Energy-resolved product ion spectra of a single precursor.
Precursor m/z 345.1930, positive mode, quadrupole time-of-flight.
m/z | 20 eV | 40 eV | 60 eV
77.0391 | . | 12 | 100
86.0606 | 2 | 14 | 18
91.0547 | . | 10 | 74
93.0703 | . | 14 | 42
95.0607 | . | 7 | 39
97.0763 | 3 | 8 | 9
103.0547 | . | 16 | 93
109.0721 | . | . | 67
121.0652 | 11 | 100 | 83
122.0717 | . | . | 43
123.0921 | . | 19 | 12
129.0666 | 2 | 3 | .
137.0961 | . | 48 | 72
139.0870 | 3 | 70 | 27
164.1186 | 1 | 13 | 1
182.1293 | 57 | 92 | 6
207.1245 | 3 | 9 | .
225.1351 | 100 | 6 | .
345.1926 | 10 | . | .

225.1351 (C10H17N4O2+) rules the low-energy spectrum, and 77.0391 (C6H5+) rules the high-energy one.
{"adduct": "[M+H]+", "fragments": "225.1351 C10H17N4O2+, 182.1293 C9H16N3O+, 164.1186 C9H14N3+, 139.0870 C7H11N2O+, 123.0921 C7H11N2+, 122.0717 C6H8N3+, 121.0652 C8H9O+, 103.0547 C8H7+", "formula": "C18H24N4O3", "smiles": "CCn1cc(C2CN(C(=O)NC(C)c3cccc(O)c3)CCO2)cn1"}
